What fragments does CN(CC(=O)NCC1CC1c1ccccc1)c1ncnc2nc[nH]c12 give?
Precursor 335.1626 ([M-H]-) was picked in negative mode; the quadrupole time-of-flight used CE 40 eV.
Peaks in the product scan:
118.029	27
147.055	15
148.063	15
160.063	100
162.078	37
173.034	53
188.057	17
335.162	16
Ion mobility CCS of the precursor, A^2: 177.5
